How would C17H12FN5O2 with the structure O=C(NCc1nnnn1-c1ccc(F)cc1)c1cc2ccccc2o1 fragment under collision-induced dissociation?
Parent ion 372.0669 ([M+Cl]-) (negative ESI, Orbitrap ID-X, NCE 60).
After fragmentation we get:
m/z 41.998: 8 [CNO-] / 42.009: 10 / 117.034: 6 [C8H5O-] / 135.036: 100 / 245.072: 7 / 293.073: 8
